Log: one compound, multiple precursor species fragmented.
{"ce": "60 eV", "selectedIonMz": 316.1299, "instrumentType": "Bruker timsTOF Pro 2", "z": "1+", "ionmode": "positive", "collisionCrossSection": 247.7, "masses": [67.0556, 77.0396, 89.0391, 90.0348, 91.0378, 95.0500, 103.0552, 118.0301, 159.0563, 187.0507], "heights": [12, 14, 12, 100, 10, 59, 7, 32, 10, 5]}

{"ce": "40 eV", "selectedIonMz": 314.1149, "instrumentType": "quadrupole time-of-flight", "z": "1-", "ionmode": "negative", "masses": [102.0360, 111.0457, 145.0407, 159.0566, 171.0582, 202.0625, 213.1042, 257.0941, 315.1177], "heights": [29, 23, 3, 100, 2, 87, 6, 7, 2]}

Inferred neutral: 315.1226 from 316.1299 as [M+H]+; 315.1222 from 314.1149 as [M-H]-
FORMULA	C16H17N3O4
FRAGMENTS	from the [M+H]+ precursor, 118.0301 C7H4NO+, 95.0500 C6H7O+, 90.0348 C6H4N+, 89.0391 C7H5+, 77.0396 C6H5+
SMILES	Cc1nnc(-c2ccc(C(=O)NC3CCCC3C(=O)O)cc2)o1
